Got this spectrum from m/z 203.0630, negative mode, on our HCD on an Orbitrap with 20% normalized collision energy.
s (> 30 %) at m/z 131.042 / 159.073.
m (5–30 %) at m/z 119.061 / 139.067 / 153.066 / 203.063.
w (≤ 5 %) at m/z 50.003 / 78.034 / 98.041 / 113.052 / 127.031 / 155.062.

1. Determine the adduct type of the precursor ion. [M-H]-
2. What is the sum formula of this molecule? C8H10F2N2O2
3. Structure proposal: CCn1nc(C)c(C(=O)O)c1C(F)F
